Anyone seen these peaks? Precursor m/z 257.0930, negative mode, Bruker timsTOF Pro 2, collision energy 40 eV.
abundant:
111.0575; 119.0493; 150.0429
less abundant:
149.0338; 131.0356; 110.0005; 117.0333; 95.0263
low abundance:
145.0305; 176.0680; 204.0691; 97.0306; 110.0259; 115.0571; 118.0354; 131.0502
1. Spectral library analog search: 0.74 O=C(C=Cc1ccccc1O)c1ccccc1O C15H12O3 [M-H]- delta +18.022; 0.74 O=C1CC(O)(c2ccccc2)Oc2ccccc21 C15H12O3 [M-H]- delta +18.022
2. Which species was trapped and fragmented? [M-H]-
3. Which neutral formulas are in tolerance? C14H14N2O3 (-0.6 ppm), C10H18F3O2P (+2.4 ppm), C11H21ClF2S (-6.9 ppm), C12H13F3N2O (+8.8 ppm); 24 CHNOPSFCl formulas within 10 ppm
4. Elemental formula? C14H14N2O3
5. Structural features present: amide, alcohol, nitrile, benzene ring
6. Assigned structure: N#CCC1(O)CN(C(=O)C2Cc3ccccc3O2)C1
